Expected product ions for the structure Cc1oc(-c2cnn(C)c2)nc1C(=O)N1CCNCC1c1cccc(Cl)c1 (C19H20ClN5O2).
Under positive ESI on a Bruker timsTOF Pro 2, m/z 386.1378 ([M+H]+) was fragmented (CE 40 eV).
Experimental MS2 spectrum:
ion 120.0563: 22
ion 147.0672: 5
ion 148.0514: 5
ion 162.0670: 23
ion 180.0575: 5
ion 189.0778: 84
ion 190.0635: 85
ion 233.1044: 100
CCS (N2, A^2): 195.8
